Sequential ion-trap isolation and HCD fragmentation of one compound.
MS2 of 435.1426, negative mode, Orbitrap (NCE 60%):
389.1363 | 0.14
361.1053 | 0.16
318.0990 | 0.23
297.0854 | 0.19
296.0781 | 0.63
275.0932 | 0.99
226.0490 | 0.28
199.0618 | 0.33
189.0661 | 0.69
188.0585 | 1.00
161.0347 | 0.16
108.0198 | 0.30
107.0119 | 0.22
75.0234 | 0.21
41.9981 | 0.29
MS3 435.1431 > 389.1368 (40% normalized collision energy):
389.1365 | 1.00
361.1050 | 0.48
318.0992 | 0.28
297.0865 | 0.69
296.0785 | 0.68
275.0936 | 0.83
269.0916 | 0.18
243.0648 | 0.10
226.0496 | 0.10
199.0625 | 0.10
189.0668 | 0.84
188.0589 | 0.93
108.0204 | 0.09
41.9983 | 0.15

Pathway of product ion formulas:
C21H19N6O5- -(CH2O2)-> C20H17N6O3-
ADDUCT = [M+HCOO]-
FORMULA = C20H18N6O3
SMILES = CCn1c(=O)[nH]c2cc(C(=O)Nc3cnn(Cc4cccnc4)c3)ccc2c1=O
